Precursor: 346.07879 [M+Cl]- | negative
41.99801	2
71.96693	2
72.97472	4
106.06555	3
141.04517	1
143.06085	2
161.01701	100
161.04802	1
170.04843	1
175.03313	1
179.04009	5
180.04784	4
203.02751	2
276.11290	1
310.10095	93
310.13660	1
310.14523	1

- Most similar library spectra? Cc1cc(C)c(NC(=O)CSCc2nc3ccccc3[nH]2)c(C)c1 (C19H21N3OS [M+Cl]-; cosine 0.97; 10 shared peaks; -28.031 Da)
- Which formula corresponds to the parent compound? C17H17N3OS
- Main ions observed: 310.10095 C17H16N3OS-, 106.06555 C7H8N-, 72.97472 C2HOS-
- Double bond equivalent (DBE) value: 11
- Which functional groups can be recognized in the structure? amide, thioether, benzene ring, imidazole
- Propose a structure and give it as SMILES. Cc1ccc(NC(=O)CSCc2nc3ccccc3[nH]2)cc1
- Which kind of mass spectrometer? Orbitrap ID-X
- Energy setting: NCE 15/20/60 merged
